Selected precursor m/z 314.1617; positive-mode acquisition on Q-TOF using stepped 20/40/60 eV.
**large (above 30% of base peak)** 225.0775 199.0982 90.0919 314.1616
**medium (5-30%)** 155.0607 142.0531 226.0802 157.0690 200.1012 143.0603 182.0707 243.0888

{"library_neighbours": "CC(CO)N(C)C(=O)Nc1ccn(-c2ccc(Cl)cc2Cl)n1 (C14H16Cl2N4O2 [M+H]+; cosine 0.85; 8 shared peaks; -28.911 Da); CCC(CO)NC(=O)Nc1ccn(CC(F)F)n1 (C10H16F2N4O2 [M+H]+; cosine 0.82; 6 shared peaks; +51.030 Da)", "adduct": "[M+H]+", "formula": "C16H19N5O2", "fragments": "225.0775 C12H9N4O+; 199.0982 C11H11N4+; 182.0707 C11H8N3+; 155.0607 C10H7N2+; 90.0919 C4H12NO+", "name": "1-[1-(3-cyanophenyl)-5-methyl-1H-pyrazol-3-yl]-3-[(2S)-1-hydroxybutan-2-yl]urea", "smiles": "CCC(CO)NC(=O)Nc1cc(C)n(-c2cccc(C#N)c2)n1"}
